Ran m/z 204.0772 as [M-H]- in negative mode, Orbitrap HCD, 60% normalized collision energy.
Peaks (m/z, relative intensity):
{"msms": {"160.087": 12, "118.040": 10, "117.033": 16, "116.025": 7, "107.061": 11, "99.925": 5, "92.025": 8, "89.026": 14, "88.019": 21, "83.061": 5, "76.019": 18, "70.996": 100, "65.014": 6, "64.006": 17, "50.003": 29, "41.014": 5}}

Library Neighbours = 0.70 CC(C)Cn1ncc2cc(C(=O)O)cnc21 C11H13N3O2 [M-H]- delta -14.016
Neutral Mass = 205.0851
Formula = C10H11N3O2
Fragments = 160.087 C9H10N3-; 118.040 C6H4N3-; 117.033 C6H3N3-; 116.025 C6H2N3-
